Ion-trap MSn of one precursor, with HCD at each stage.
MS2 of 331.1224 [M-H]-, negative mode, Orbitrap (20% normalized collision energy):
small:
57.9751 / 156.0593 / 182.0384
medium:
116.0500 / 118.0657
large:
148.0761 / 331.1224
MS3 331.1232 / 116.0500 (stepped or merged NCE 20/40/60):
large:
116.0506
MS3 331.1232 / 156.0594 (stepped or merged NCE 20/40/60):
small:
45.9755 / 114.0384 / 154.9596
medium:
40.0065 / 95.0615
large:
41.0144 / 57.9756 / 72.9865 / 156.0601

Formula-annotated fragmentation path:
C16H19N4O2S-, minus C8H13N3O2S gives C8H6N-
C16H19N4O2S-, minus C10H9NO2 gives C6H10N3S-
{"formula": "C16H20N4O2S", "smiles": "CCCCc1nnc(NC(=O)N2CC(CO)c3ccccc32)s1"}
